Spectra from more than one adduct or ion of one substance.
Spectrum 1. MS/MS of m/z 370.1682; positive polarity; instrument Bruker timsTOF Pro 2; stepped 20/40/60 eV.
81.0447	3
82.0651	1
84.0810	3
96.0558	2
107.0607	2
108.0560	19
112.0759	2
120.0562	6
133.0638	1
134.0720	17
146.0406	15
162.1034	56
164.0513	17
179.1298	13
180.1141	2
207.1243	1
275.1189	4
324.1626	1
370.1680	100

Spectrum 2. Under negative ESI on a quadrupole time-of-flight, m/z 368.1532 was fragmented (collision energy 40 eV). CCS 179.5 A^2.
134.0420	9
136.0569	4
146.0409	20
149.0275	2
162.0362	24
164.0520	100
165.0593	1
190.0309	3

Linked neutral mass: 369.1609 from 370.1682 as [M+H]+, 369.1605 from 368.1532 as [M-H]-
Question: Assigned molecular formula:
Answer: C19H20FN5O2
Question: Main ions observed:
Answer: from the [M+H]+ precursor, 275.1189 C15H16FN2O2+, 164.0513 C9H7FNO+, 146.0406 C9H5FN+, 108.0560 C5H6N3+
Question: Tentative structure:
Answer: n1ncccc1N1CCCC(NC(=O)C2CC(=O)Nc3cc(F)ccc32)C1
